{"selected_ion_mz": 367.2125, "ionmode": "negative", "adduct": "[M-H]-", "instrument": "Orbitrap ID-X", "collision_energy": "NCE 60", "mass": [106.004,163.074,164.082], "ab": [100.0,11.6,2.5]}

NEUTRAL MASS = 368.2212
FORMULA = C21H28N4O2
SMILES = Cc1ccc(C(CNc2oc(C(C)(C)C)nc2C#N)N2CCOCC2)cc1
